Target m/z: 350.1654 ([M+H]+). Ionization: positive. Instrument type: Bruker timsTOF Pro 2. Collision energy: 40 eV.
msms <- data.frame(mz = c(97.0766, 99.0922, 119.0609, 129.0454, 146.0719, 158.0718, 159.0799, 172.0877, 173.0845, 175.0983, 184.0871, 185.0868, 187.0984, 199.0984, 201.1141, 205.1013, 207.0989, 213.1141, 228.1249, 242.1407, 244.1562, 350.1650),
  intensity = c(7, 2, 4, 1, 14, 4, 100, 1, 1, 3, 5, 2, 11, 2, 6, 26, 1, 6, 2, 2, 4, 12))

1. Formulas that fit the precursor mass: C16H23N5O2S (+2.5 ppm), C18H21F2N3O2 (-5.9 ppm), C10H26Cl2FN7O (+6.1 ppm), C17H24N3O3P (+7.4 ppm), C14H22F3N5S (+9.5 ppm); 52 CHNOPSFCl formulas within 10 ppm
2. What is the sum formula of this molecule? C16H23N5O2S
3. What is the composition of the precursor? C16H24N5O2S+
4. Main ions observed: 244.1562 C13H18N5+, 213.1141 C12H13N4+, 201.1141 C11H13N4+, 187.0984 C10H11N4+, 184.0871 C11H10N3+, 158.0718 C9H8N3+, 146.0719 C8H8N3+, 97.0766 C5H9N2+
5. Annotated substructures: tertiary amine; sulfonamide; benzene ring; piperazine; pyrimidine
6. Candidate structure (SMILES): CCCS(=O)(=O)N1CCN(Cc2nc(N)c3ccccc3n2)CC1
7. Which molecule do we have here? 2-{[4-(propane-1-sulfonyl)piperazin-1-yl]methyl}quinazolin-4-amine
